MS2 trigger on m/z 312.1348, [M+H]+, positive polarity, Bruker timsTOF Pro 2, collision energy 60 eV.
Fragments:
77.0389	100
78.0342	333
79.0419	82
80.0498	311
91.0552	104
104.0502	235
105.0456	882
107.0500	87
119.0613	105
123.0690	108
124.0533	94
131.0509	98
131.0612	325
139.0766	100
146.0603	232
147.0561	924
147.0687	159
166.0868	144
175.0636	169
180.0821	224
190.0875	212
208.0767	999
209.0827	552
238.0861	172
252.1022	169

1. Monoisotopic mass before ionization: 311.1270
2. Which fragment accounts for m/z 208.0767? C14H10NO+
3. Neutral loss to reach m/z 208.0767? C3H8N2O2
4. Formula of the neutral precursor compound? C17H17N3O3
5. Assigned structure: O=C1NC2CC(c3cccnc3)(N1)Oc1cc(OC)cc(C)c12
